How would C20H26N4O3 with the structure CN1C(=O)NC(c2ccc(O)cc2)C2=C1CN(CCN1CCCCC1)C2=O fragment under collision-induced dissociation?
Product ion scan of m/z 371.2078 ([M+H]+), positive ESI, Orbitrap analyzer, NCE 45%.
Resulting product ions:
strong (>30%): 243.1124 [C14H15N2O2+] 286.1186 [C15H16N3O3+]
medium (5-30%): 112.1116 [C7H14N+] 192.0763 [C9H10N3O2+]
weak (<5%): 137.0704 [C7H9N2O+] 371.2074 [C20H27N4O3+]
